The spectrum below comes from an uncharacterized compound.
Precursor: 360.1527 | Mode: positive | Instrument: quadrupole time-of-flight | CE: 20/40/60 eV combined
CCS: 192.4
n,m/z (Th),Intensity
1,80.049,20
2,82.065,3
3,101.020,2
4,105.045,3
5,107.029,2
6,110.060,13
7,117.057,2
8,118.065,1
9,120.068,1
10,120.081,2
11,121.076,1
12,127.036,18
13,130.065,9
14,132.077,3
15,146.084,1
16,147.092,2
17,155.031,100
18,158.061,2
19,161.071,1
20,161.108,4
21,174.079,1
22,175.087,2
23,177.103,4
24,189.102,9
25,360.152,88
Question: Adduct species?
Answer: [M+H]+
Question: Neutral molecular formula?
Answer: C19H19F2N3O2
Question: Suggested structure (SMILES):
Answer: Cc1cc(C(=O)NCC2CC(=O)N(C)C2c2ccncc2)c(F)cc1F
